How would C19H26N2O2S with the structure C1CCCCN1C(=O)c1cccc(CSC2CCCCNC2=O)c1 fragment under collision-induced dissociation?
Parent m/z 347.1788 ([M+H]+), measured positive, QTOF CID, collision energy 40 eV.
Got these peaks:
m/z = 82.065, 91.054, 119.050, 129.070, 146.060, 149.006, 151.022, 186.092, 191.053, 191.090, 200.108, 202.124, 217.069, 234.096, 236.110, 262.090
Int. = 5, 19, 100, 2, 16, 30, 3, 6, 6, 11, 15, 3, 3, 20, 4, 14
label = C5H8N+, C7H7+, C8H7O+, -, C9H8NO+, C8H5OS+, C8H7OS+, C12H12NO+, C11H11OS+, C12H15S+, C13H14NO+, C13H16NO+, C13H13OS+, C13H16NOS+, C13H18NOS+, C14H16NO2S+
CCS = 181.4
